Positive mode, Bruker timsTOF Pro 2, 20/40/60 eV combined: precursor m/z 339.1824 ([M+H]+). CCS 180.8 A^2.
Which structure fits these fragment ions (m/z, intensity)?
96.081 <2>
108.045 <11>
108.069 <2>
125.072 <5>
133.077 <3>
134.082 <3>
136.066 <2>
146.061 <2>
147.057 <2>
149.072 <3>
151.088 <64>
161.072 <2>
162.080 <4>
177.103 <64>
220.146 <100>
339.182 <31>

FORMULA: C19H22N4O2
SMILES: COc1ccnc(N2CCN(C(C)c3nc4ccccc4o3)CC2)c1
